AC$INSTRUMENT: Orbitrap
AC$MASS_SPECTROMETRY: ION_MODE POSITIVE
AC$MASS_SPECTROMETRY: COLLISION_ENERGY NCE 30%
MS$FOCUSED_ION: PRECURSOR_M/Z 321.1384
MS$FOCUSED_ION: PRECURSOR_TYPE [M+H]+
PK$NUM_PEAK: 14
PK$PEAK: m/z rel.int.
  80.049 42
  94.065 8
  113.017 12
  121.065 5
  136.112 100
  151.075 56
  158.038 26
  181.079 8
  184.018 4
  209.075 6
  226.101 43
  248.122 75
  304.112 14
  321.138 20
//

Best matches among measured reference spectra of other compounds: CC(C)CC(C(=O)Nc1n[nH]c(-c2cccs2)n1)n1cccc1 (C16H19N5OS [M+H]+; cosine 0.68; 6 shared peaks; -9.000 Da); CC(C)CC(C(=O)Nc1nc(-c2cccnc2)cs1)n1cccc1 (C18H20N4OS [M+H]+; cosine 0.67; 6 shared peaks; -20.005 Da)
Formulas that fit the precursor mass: C15H20N4O2S (+1.3 ppm), C12H21FN4O3S (-2.2 ppm), C10H15F3N8O (-3.0 ppm), C12H18F6N2O (-3.8 ppm), C13H25N2O3PS (-3.8 ppm); 22 CHNOPSFCl formulas within 5 ppm
What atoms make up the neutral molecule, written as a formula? C15H20N4O2S
Formula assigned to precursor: C15H21N4O2S+
Peak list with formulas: 248.122 C13H18N3S+; 226.101 C10H16N3OS+; 158.038 C5H8N3OS+; 136.112 C9H14N+; 80.049 C5H6N+
What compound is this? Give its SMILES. CC(C)CC(C(=O)Nc1nc(CC(N)=O)cs1)n1cccc1
